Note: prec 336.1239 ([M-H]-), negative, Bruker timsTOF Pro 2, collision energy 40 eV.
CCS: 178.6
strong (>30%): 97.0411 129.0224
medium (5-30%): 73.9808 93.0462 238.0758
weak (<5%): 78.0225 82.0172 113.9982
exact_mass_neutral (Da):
337.1306
Precursor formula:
C15H19ClN5O2-
Annotated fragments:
238.0758 C11H13ClN3O-, 129.0224 C5H6ClN2-, 97.0411 C4H5N2O-
Can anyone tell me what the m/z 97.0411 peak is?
C4H5N2O-
Q: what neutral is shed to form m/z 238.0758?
C4H6N2O
What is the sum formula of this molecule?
C15H20ClN5O2
Which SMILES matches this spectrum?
CCc1n[nH]c(C(=O)NC2CCCC2Oc2cnn(C)c2)c1Cl
